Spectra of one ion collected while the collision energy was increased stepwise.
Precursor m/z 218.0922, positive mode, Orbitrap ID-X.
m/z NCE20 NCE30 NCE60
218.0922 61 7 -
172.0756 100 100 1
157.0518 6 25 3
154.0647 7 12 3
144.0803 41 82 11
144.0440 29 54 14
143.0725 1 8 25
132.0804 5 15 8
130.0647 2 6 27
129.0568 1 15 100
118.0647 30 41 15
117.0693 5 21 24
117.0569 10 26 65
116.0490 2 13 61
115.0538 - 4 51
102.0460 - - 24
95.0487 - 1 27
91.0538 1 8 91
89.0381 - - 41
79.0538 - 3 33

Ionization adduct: [M+H]+
Elemental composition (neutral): C11H11N3O2
Annotated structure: CCc1ccc(-n2cc(C(=O)O)nn2)cc1
Name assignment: 1-(4-ethylphenyl)-1H-1,2,3-triazole-4-carboxylic acid
